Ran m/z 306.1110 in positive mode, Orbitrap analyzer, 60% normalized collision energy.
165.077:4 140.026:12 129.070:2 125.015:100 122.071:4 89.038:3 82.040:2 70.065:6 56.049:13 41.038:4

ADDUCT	[M+H]+
CANDIDATE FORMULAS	C14H16ClN5O (-2.0 ppm), C11H19N3O5S (-2.7 ppm), C6H18Cl2FN9 (-3.0 ppm), C19H15NO3 (-4.8 ppm); 26 CHNOPSFCl formulas within 5 ppm
FORMULA	C14H16ClN5O
FRAGMENTS	140.026 C7H7ClN+, 125.015 C7H6Cl+, 122.071 C6H8N3+, 70.065 C4H8N+, 56.049 C3H6N+
RDBE	9
SMILES	N1(C(=O)NCc2ccc(Cl)cc2)CC(Cn2ccnn2)C1
